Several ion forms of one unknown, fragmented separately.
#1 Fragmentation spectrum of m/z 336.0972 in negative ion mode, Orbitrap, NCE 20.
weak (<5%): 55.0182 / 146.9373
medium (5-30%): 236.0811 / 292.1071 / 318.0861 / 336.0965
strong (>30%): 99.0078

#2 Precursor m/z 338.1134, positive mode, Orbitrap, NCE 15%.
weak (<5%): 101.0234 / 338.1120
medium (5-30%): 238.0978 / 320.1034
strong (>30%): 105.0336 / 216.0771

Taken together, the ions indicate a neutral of 337.1045 from 336.0972 as [M-H]-; 337.1061 from 338.1134 as [M+H]+.
Question: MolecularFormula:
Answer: C18H15N3O4
Question: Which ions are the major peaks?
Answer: from the [M+H]+ precursor, 320.1034 C18H14N3O3+, 238.0978 C14H12N3O+, 216.0771 C11H10N3O2+, 105.0336 C7H5O+
Question: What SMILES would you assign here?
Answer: O=C(O)CCC(=O)Nc1ccc2c(cnn2C(=O)c2ccccc2)c1
